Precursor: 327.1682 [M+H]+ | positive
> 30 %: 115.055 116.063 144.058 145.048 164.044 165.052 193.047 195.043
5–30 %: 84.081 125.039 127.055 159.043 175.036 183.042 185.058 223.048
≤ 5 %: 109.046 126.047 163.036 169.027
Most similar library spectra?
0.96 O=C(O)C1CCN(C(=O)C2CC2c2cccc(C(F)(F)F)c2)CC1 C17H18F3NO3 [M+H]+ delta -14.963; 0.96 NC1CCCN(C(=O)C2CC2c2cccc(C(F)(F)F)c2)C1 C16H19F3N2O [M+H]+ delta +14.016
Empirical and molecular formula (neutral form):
C17H21F3N2O
Identify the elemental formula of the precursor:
C17H22F3N2O+
Proposed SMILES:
CNCC1CCN(C(=O)C2CC2c2cccc(C(F)(F)F)c2)C1
Which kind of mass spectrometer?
Bruker timsTOF Pro 2
Collision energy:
60 eV
CCS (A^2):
180.1
